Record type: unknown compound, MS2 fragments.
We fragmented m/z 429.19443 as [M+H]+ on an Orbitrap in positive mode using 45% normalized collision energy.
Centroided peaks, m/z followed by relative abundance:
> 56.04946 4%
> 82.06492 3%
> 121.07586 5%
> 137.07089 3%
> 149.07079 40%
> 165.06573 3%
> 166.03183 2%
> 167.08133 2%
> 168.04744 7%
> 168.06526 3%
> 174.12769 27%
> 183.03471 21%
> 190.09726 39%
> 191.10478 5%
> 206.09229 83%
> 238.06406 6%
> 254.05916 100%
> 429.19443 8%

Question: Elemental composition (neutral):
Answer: C22H28N4O3S
Question: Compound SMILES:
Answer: Cc1nnc(-c2c(S(=O)(=O)N3CCC(Cc4ccccc4)CC3)c(C)n(C)c2C)o1
